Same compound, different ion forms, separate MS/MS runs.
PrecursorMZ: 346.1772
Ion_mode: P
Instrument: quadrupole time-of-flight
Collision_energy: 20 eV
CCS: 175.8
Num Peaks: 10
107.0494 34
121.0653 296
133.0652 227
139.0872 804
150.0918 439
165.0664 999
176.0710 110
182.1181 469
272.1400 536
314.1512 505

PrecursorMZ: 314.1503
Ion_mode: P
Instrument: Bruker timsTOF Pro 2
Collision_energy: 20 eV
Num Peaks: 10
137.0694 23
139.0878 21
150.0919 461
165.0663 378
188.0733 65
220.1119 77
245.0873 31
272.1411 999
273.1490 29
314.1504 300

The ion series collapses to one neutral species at 345.1699 from 346.1772 as [M+H]+, 345.1692 from 314.1503 as [M+H-CH3OH]+.
FORMULA	C18H23N3O4
FRAGMENTS	from the [M+H-CH3OH]+ precursor, 272.1411 C15H18N3O2+, 165.0663 C8H9N2O2+, 150.0919 C9H12NO+
SMILES	COCc1ccc(C2CCCN2C(=O)Nc2c(C)ccn(C)c2=O)o1
